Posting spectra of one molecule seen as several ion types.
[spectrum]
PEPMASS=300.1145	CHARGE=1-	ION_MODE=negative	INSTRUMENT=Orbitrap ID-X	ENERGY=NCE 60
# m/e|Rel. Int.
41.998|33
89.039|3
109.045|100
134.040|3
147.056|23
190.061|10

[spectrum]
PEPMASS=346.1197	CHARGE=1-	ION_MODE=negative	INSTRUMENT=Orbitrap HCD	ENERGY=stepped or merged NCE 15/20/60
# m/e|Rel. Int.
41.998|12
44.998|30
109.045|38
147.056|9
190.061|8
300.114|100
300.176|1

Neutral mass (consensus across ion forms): 301.1218 from 300.1145 as [M-H]-, 301.1215 from 346.1197 as [M+HCOO]-
- Best-fit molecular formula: C16H16FN3O2
- Which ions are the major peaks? from the [M-H]- precursor, 190.061 C9H8N3O2-, 147.056 C8H7N2O-, 109.045 C7H6F-, 89.039 C7H5-, 41.998 CNO-
- Enter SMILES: O=C(Cc1cccc(F)c1)NC1CCc2n[nH]c(=O)cc2C1
